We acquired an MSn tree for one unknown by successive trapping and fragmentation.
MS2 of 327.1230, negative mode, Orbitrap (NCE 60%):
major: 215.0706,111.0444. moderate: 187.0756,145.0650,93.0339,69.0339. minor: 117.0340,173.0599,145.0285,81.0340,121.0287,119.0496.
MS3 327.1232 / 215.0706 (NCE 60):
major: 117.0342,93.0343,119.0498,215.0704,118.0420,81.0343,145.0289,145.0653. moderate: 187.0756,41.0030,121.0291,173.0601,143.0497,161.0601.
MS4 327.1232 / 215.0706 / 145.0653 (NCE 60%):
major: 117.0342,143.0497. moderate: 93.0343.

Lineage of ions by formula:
C19H19O5-, minus C6H8O2 gives C13H11O3-, minus C3H2O2 gives C10H9O-
How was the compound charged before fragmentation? [M-H]-
Determine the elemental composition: C19H20O5
Report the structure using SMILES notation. O=C1CCCC(O)=C1C(C1=C(O)CCCC1=O)c1ccc(O)cc1
